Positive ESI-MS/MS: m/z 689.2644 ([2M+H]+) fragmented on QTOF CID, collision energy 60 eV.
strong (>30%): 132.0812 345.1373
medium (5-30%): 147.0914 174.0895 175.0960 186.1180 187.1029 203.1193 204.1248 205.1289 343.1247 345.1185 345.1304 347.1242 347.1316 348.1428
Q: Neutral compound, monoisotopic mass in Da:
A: 344.1292
Q: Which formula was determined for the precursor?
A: C38H43Cl2N4O4+
Q: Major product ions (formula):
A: 345.1373 C19H22ClN2O2+; 174.0895 C11H12NO+; 132.0812 C9H10N+
Q: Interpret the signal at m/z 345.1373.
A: C19H22ClN2O2+
Q: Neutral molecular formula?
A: C19H21ClN2O2
Q: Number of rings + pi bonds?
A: 10
Q: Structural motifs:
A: amide, secondary amine, benzene ring, aryl chloride
Q: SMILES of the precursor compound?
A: N1CCc2cccc(NC(=O)C(C)Oc3ccc(Cl)c(C)c3)c2C1
